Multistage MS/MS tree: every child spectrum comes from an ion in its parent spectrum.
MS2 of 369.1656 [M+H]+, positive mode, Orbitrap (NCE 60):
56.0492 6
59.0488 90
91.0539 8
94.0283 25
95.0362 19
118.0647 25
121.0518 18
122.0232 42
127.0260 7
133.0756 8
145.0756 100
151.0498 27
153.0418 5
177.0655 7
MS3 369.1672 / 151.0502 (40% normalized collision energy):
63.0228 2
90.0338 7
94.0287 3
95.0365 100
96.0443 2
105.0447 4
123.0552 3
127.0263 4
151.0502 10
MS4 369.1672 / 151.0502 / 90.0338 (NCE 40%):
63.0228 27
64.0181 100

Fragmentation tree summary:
C18H21N6O3+, minus C11H14N4O gives C7H7N2O2+, minus CH3NO2 gives C6H4N+
Q: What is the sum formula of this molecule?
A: C18H20N6O3
Q: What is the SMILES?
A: COCCOc1cc(C(=O)NCc2nnnn2-c2ccc(C)cc2)ccn1
